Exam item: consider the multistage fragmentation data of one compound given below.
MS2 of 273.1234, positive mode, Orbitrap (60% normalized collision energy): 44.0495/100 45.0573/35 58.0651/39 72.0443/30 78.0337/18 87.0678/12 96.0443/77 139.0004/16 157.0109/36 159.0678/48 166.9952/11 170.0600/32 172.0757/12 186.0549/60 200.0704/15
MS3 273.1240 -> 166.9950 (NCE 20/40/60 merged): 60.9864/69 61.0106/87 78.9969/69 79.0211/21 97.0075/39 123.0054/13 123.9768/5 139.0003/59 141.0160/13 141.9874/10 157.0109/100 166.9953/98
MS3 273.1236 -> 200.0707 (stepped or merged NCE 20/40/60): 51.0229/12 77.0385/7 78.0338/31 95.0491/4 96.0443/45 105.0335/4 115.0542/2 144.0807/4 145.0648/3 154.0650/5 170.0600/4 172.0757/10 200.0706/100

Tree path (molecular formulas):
C15H17N2O3+ -(C3H7NO)-> C12H10NO2+
Adduct: [M+H]+
Formula: C15H16N2O3
Smiles: CN(C)C(=O)COc1ccc(Oc2ccccn2)cc1
